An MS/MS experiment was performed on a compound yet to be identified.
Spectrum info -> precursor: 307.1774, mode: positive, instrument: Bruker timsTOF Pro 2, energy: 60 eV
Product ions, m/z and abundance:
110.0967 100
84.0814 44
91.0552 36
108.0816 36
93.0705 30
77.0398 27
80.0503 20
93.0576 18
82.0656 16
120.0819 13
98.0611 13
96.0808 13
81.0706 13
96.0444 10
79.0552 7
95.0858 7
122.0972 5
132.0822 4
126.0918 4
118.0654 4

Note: [M+H]+ assumed; M = 307.1774 - 1.0073 = 306.1701 Da.
Even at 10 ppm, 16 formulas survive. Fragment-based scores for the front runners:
C15H22N4O3 +3.0 ppm, 100%
C9H23N8O2P +6.4 ppm, 98%
C10H20F2N8O -8.8 ppm, 98%
Coverage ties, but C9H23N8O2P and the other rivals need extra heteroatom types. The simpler C15H22N4O3 is right (+3.0 ppm; RDBE 7).
Reading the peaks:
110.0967 C7H12N+, loss of C8H11N3O3
108.0816 C7H10N+, loss of C8H13N3O3
93.0705 C7H9+, loss of C8H14N4O3
91.0552 C7H7+, loss of C8H16N4O3
84.0814 C5H10N+, loss of C10H13N3O3
Fragment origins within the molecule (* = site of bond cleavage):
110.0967 *N1CCC2(*)CCCC12
108.0816 *N1CCC2(*)CCCC12
Here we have rac-(3aR,6aS)-1-(1,5-diethyl-1H-1,2,3-triazole-4-carbonyl)-octahydrocyclopenta[b]pyrrole-3a-carboxylic acid, C15H22N4O3, whose SMILES is CCc1c(C(=O)N2CCC3(C(=O)O)CCCC23)nnn1CC.
